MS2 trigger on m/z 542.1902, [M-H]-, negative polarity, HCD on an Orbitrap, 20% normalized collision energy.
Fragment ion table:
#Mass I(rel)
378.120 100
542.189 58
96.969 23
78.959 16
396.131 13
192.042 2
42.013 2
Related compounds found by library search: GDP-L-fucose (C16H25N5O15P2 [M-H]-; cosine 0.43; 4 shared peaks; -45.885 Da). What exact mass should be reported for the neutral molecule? 543.1982. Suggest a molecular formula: C23H34N3O10P. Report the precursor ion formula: C23H33N3O10P-. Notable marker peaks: 96.969 = dihydrogen phosphate, 78.959 = metaphosphate. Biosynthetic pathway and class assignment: Amino acids and Peptides / Small peptides / Dipeptides. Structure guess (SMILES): c1ccc2[nH]cc(CC(NC(=O)C(CC(C)C)NP(=O)(O)OC3OC(C)C(O)C(O)C3O)C(=O)O)c2c1. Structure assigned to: phosphoramidon.
